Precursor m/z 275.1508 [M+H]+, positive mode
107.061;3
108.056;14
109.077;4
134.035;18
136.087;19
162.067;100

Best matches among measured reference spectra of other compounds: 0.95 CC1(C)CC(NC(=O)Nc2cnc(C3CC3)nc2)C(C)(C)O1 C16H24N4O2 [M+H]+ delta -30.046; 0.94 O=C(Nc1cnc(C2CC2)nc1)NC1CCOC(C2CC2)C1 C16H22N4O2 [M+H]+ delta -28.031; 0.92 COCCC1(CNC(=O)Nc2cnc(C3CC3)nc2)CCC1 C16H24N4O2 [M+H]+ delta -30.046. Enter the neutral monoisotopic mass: 274.1430. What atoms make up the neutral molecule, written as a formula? C14H18N4O2. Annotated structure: O=C(Nc1cnc(C2CC2)nc1)NC1CC2CCC1O2. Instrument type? Bruker timsTOF Pro 2. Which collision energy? 40 eV. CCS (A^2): 166.6.
